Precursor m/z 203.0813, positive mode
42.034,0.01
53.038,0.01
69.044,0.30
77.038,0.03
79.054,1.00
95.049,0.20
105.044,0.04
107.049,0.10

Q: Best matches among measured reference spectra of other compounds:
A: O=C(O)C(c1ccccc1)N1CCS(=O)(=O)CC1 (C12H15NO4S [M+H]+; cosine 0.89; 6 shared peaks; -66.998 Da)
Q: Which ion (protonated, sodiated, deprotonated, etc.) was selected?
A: [M+H]+
Q: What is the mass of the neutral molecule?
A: 202.0742
Q: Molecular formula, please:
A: C11H10N2O2
Q: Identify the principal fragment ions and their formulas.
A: 107.049 C7H7O+; 79.054 C6H7+; 77.038 C6H5+; 69.044 C3H5N2+
Q: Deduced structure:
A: O=C(O)C(c1ccccc1)n1cccn1
Q: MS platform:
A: Orbitrap ID-X
Q: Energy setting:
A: NCE 60%
